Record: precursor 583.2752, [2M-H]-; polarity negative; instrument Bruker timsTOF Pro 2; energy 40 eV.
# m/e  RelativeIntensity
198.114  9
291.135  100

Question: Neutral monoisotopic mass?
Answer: 292.1423
Question: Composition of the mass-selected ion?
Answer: C30H39N4O8-
Question: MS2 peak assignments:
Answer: 291.135 C15H19N2O4-; 198.114 C10H16NO3-
Question: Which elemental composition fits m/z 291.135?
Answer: C15H19N2O4-
Question: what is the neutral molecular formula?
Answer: C15H20N2O4
Question: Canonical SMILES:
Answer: O=C(O)C1CCC(C2CCN(C(=O)c3ccc[nH]3)CC2)O1
Question: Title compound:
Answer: (2R,5S)-5-[1-(1H-pyrrole-2-carbonyl)piperidin-4-yl]oxolane-2-carboxylic acid
